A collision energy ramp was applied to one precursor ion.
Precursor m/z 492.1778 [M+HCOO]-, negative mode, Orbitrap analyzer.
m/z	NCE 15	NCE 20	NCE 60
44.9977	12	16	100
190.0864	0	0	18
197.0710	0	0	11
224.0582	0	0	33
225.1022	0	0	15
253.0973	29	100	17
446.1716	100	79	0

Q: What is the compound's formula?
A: C25H25N3O5
Q: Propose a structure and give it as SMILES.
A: CCN1C(=O)c2cc(NC(=O)NCc3ccc(OC)c(OC)c3)ccc2Oc2ccccc21
